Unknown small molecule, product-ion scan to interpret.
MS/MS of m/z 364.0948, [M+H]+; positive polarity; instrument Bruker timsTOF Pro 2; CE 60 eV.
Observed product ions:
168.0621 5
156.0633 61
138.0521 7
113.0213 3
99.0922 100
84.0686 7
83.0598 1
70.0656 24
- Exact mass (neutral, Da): 363.0864
- Top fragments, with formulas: 156.0633 C5H9F3NO+; 138.0521 C5H7F3N+; 99.0922 C5H11N2+; 84.0686 C4H8N2+; 70.0656 C4H8N+
- Give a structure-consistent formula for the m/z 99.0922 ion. C5H11N2+
- Deduce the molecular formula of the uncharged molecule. C14H16F3N3O3S
- SMILES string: N1(CC(O)C(F)(F)F)CCN(S(=O)(=O)c2ccccc2C#N)CC1
